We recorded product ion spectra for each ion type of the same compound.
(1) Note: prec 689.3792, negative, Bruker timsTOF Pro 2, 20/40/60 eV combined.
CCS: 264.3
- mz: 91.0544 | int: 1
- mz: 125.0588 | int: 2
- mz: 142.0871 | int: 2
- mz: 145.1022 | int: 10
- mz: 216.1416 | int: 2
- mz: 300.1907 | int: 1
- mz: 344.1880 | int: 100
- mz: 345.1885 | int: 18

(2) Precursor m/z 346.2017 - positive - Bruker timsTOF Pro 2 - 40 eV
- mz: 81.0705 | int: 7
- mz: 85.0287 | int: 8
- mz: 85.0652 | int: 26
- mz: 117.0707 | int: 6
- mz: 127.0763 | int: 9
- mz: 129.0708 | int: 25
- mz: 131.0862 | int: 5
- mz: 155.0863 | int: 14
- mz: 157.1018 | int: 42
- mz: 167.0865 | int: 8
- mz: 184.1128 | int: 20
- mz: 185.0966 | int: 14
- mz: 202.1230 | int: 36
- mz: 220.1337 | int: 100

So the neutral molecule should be 345.1932 from 689.3792 as [2M-H]-, 345.1944 from 346.2017 as [M+H]+.
- Provide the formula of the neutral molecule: C20H27NO4
- Assigned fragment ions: from the [2M-H]- precursor, 344.1880 C20H26NO4-; 145.1022 C11H13-
- Structure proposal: c1cccc(CC2CCN(C(=O)CC3CCCCO3)CC2)c1C(=O)O
- What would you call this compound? 2-({1-[2-(oxan-2-yl)acetyl]piperidin-4-yl}methyl)benzoic acid
